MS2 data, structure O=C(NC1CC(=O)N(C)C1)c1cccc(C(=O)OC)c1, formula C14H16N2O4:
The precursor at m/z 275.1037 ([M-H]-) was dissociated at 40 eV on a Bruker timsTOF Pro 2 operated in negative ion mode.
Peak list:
moz: [102.0357, 121.0288, 135.0441, 160.0418]
y: [8, 12, 100, 8]
ann: ["C7H4N-", "C7H5O2-", null, "C9H6NO2-"]
CCS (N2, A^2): 170.5
